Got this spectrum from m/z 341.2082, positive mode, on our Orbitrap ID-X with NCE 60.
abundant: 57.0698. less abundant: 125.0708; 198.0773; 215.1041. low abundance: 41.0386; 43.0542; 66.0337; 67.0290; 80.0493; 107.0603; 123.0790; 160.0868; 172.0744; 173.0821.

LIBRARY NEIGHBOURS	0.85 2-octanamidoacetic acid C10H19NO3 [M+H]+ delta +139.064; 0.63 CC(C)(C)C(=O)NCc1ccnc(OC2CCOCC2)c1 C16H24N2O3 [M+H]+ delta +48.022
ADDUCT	[M+H]+
NEUTRAL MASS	340.2012
CANDIDATE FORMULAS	C18H24N6O (-0.7 ppm), C10H26ClFN10 (-1.5 ppm), C16H34FO2PS (+2.4 ppm), C17H28F4O2 (-4.8 ppm); 17 CHNOPSFCl formulas within 5 ppm
FORMULA	C18H24N6O
FRAGMENTS	215.1041 C10H11N6+, 198.0773 C10H8N5+, 57.0698 C4H9+, 41.0386 C3H5+
SMILES	CCCC(CCC)C(=O)Nc1c(C#N)cnn1-c1nc(C)cc(C)n1
NAME	N-[1-(4,6-dimethylpyrimidin-2-yl)-4-cyanopyrazol-5-yl]-2-propylpentanamide
